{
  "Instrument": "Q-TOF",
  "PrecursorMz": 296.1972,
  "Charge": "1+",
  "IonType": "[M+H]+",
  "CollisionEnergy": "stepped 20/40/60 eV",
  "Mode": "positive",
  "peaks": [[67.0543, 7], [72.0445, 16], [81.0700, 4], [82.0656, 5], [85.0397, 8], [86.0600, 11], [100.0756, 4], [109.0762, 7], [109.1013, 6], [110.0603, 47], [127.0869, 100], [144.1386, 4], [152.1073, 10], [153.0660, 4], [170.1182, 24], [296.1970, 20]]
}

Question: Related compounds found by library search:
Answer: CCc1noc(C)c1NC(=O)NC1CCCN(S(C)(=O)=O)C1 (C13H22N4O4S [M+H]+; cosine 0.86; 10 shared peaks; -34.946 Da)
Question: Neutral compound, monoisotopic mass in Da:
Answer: 295.1896
Question: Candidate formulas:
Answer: C15H25N3O3 (+1.1 ppm), C13H27F2N3S (+1.9 ppm), C8H22FN9O2 (+6.3 ppm), C15H25F4N (-8.1 ppm), C13H24F3N3O (+9.4 ppm); 13 CHNOPSFCl formulas within 10 ppm
Question: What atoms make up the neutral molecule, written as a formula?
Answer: C15H25N3O3
Question: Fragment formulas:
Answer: 170.1182 C9H16NO2+, 127.0869 C6H11N2O+, 110.0603 C6H8NO+, 86.0600 C4H8NO+, 72.0445 C3H6NO+
Question: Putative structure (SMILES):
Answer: CCc1noc(C)c1NC(=O)NCCCC1CCCCO1
Question: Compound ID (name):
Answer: 3-(3-ethyl-5-methyl-1,2-oxazol-4-yl)-1-[3-(oxan-2-yl)propyl]urea
